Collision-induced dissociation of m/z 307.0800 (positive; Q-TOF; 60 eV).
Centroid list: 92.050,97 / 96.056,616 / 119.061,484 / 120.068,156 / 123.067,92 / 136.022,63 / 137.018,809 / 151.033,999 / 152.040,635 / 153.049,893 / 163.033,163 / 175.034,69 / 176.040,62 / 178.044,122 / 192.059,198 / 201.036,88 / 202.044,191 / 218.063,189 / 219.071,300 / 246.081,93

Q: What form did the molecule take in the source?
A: [M+H]+
Q: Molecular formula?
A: C12H14N6S2
Q: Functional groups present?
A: thioether, thiophene, pyrimidine
Q: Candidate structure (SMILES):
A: Cc1sc2nc(SCc3ncnn3C)nc(N)c2c1C
